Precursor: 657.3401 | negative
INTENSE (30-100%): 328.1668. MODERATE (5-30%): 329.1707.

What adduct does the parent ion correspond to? [2M-H]-. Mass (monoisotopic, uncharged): 329.1739. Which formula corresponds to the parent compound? C18H23N3O3. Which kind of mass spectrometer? Bruker timsTOF Pro 2. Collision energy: 20 eV. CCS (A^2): 251.1.
